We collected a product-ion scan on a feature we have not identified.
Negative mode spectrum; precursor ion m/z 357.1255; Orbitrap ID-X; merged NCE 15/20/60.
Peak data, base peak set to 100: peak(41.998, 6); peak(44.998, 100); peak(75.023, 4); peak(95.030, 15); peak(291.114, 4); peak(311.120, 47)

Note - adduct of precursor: [M+HCOO]-. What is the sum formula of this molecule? C18H17FN2O2. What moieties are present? amide; lactam; benzene ring; aryl fluoride. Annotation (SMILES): O=C(NCC1CC(=O)N(c2ccccc2)C1)c1ccccc1F.
